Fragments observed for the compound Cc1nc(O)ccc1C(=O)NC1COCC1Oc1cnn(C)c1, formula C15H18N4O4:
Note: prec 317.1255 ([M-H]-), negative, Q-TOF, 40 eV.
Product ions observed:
major (> 30 %): 108.046 | moderate (5–30 %): 107.037, 133.040, 134.060
